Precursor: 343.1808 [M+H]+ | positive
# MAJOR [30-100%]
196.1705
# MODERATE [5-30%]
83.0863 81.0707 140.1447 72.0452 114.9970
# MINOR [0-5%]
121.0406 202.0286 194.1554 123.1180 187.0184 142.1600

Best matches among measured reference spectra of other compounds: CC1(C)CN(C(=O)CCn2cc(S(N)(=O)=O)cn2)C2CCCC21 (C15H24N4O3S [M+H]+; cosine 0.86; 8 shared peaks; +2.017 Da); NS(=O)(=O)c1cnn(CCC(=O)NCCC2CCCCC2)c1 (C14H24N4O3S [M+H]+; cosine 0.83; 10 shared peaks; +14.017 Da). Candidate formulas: C12H27FN4O4S (-0.5 ppm), C17H27ClF4 (-0.6 ppm), C13H20F2N8O (+2.1 ppm), C15H26N4O3S (+2.8 ppm), C13H28FN2O5P (+4.5 ppm); 45 CHNOPSFCl formulas within 10 ppm. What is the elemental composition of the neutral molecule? C15H26N4O3S. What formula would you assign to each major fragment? 196.1705 C12H22NO+, 194.1554 C12H20NO+, 140.1447 C9H18N+, 121.0406 C6H5N2O+, 114.9970 C3H3N2OS+, 83.0863 C6H11+, 81.0707 C6H9+, 72.0452 C3H6NO+. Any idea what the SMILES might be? NS(=O)(=O)c1cnn(CCC(=O)NCCCC2CCCCC2)c1. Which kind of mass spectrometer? Bruker timsTOF Pro 2. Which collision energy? 40 eV.
